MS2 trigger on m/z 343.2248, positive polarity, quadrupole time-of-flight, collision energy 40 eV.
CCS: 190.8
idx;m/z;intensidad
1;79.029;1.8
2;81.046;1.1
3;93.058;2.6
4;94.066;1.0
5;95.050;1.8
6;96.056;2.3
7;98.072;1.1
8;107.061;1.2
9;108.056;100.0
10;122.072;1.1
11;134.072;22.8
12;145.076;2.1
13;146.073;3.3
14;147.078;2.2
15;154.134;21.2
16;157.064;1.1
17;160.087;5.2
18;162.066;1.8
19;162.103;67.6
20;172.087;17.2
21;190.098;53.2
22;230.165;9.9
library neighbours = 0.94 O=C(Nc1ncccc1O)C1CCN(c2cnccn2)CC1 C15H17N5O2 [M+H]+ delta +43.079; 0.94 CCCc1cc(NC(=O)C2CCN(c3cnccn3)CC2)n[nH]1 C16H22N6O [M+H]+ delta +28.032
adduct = [M+H]+
neutral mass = 342.2168
candidate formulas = C17H30F4O2 (-2.0 ppm), C18H26N6O (+2.1 ppm), C14H31FN2O6 (+2.7 ppm), C18H34N2S2 (+3.5 ppm), C20H35ClS (+8.0 ppm); 26 CHNOPSFCl formulas within 10 ppm
formula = C18H26N6O
fragments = 190.098 C10H12N3O+; 162.103 C9H12N3+; 154.134 C8H16N3+; 134.072 C7H8N3+; 108.056 C5H6N3+
rdbe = 9
smiles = CC(C)(C)Cc1cc(NC(=O)C2CCN(c3cnccn3)CC2)[nH]n1
